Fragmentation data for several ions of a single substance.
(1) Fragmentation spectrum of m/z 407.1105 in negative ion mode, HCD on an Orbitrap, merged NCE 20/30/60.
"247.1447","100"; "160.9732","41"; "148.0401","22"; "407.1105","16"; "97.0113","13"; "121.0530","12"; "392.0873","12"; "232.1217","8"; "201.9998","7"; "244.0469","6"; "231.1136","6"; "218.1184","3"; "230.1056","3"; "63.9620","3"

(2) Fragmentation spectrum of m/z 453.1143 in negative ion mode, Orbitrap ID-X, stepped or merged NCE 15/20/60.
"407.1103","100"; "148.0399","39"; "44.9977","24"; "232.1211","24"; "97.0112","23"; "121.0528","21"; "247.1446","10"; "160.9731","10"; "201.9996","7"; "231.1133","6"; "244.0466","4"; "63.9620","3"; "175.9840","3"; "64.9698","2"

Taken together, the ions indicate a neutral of 408.1178 from 407.1105 as [M-H]-; 408.1161 from 453.1143 as [M+HCOO]-.
Q: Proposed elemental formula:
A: C19H24N2O4S2
Q: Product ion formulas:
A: from the [M-H]- precursor, 247.1447 C14H19N2O2-; 160.9732 C5H5O2S2-; 148.0401 C8H6NO2-; 121.0530 C7H7NO-; 97.0113 C5H5S-
Q: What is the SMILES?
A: COc1ccc(NC(=O)C2CCCN(S(=O)(=O)c3ccc(C)s3)C2)cc1C
